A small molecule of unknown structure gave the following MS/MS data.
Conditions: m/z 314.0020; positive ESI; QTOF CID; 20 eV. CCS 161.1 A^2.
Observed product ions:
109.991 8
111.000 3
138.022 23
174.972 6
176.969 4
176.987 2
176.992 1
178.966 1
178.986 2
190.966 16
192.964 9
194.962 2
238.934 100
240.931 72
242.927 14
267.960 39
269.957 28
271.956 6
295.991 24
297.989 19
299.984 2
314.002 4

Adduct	[M+H]+
Neutral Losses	H2O (water) to 295.991
Formula	C10H13Cl2NO4S
Smiles	COc1c(S(=O)(=O)NCCCO)ccc(Cl)c1Cl
